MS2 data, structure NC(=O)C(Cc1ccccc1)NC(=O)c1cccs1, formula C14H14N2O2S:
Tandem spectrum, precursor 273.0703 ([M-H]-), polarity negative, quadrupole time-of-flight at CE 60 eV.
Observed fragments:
strong (>30%): 82.9963 [C4H3S-] 98.0123 [C3H2N2O2-]
medium (5-30%): 116.0498 [C8H6N-]
Collision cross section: 162.2
